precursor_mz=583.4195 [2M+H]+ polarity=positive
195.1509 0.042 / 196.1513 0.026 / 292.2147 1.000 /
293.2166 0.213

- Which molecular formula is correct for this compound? C15H25N5O
- Calc. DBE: 6
- SMILES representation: CCc1nncn1CCNC(=O)N1CCC2CCCCC21
- Which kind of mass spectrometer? Bruker timsTOF Pro 2
- CE: 20 eV
- Collision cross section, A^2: 240.9
